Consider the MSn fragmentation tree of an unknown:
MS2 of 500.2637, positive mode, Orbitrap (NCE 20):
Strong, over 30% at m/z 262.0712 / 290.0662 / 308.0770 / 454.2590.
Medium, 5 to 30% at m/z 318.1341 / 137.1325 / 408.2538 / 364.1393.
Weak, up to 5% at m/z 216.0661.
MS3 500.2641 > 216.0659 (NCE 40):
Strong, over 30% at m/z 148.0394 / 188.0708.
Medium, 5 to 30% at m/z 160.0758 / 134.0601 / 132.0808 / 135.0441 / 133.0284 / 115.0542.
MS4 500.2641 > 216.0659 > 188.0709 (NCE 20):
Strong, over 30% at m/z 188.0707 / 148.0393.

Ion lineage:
C28H38NO7+ -(C16H28O4)-> C12H10NO3+ -(CO)-> C11H10NO2+
What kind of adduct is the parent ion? [M+H]+
Molecular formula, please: C28H37NO7
Structural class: Organic acids and derivatives > Carboxylic acids and derivatives > Amino acids, peptides, and analogues
Suggested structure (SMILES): CC(C)=CCCC(C)=CCCC(C)=CCc1c(O)cc2c(c1O)CN(C(CCC(=O)O)C(=O)O)C2=O
Title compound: 2-[5,7-dihydroxy-3-oxo-6-[(2E,6E)-3,7,11-trimethyldodeca-2,6,10-trienyl]-1H-isoindol-2-yl]pentanedioic acid
